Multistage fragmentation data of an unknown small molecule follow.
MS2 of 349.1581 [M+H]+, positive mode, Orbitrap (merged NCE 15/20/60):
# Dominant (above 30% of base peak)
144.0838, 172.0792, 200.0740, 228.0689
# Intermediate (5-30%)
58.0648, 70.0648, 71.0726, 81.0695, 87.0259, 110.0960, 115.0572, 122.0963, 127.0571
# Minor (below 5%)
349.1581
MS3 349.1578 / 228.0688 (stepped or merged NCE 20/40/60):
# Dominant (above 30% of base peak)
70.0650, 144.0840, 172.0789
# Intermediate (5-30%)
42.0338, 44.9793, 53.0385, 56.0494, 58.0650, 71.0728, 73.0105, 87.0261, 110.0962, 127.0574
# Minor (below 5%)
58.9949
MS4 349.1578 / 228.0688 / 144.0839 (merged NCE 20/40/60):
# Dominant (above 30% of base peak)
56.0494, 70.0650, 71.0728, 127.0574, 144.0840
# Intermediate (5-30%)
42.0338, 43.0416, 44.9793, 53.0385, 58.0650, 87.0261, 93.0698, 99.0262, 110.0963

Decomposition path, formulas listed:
C18H25N2O3S+, minus C8H11N gives C10H14NO3S+, minus C3O3 gives C7H14NS+
FORMULA	C18H24N2O3S
SMILES	CCC1SC(CC)C(=O)N(CC(=O)Nc2cccc(C)c2C)C1=O
